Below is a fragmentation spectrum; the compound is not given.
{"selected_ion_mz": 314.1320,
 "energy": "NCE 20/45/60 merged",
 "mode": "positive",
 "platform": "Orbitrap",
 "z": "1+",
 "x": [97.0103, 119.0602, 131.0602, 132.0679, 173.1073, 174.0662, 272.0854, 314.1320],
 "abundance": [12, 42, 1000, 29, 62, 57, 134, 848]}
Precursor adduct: [M+H]+. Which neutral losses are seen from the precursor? C3H6 (propene) to 272.0854. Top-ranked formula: C17H19N3OS. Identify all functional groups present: amide, benzene ring, thiophene, imidazole. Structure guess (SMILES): CC(C)n1cnc2cc(CNC(=O)Cc3ccsc3)ccc21. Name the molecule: N-{[1-(PROPAN-2-YL)-1H-1,3-BENZODIAZOL-5-YL]METHYL}-2-(THIOPHEN-3-YL)ACETAMIDE.
